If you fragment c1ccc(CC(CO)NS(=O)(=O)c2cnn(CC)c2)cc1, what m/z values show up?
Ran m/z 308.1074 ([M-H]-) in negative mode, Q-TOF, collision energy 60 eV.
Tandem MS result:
67.031:7[C3H3N2-] 77.966:46[NO2S-] 80.038:5[C4H4N2-] 95.062:100[C5H7N2-] 117.984:5 159.023:6[C5H7N2O2S-]
Ion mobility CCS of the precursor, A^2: 171.8
